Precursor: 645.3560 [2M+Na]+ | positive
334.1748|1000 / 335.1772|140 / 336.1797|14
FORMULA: C15H25N3O4
FRAGMENTS: 334.1748 C15H25N3NaO4+
INSTRUMENT: Bruker timsTOF Pro 2
COLLISION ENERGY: 20 eV
CCS: 251.5
